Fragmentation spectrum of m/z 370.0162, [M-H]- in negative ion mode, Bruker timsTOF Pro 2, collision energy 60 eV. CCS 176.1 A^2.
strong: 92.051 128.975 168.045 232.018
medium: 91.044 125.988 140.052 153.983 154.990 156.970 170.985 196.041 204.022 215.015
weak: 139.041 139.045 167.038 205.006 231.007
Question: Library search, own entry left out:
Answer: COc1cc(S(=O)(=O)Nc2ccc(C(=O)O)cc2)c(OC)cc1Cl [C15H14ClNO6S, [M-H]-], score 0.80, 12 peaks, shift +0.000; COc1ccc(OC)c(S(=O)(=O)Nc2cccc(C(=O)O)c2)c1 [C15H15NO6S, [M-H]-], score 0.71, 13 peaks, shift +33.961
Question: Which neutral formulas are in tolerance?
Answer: C12H8F3N7S2 (0.0 ppm), C11H11Cl2N9S (-0.1 ppm), C11H16Cl2F4NO2P (+0.8 ppm), C15H14ClNO6S (+1.2 ppm), C9H9F4N7OS2 (-3.1 ppm); 163 CHNOPSFCl formulas within 10 ppm
Question: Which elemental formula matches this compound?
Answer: C15H14ClNO6S
Question: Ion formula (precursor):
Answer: C15H13ClNO6S-
Question: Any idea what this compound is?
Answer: 2-(4-chloro-2,5-dimethoxybenzenesulfonamido)benzoic acid
Question: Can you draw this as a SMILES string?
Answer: COc1cc(S(=O)(=O)Nc2ccccc2C(=O)O)c(OC)cc1Cl
